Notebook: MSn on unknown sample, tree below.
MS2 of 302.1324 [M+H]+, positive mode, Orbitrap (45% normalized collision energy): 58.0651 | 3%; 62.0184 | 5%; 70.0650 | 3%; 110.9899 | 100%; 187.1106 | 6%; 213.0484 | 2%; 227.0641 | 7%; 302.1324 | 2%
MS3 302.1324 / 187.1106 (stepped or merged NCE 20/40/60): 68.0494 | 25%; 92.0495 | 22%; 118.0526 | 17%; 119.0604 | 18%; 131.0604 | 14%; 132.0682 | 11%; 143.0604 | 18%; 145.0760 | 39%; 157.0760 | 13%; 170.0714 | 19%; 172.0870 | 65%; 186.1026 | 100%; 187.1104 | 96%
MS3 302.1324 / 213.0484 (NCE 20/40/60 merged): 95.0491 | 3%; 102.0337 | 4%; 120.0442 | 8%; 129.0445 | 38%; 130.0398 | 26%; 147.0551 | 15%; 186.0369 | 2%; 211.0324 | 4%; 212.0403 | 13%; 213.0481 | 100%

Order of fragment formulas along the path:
C16H20N3OS+, minus C5H7OS gives C11H13N3+
C16H20N3OS+, minus C4H11NO gives C12H9N2S+
FORMULA	C16H19N3OS
SMILES	CN1CCN(c2ccccc2NC(=O)c2cccs2)CC1
